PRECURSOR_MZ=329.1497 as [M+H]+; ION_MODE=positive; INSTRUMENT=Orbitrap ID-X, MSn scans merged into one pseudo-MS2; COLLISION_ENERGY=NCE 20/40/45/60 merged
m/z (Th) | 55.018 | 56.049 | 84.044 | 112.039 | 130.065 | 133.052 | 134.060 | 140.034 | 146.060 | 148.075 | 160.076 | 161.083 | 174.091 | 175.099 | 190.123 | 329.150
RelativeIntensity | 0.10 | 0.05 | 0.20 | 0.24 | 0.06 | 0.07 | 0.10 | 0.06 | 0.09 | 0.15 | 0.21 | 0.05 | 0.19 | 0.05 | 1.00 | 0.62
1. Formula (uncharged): C18H20N2O4
2. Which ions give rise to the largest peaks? 190.123 C12H16NO+; 174.091 C11H12NO+; 160.076 C10H10NO+; 112.039 C5H6NO2+; 84.044 C4H6NO+
3. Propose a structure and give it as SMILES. c1c(OC(=O)CN2C(=O)CCC2=O)ccc2c1C(C)=CC(C)(C)N2
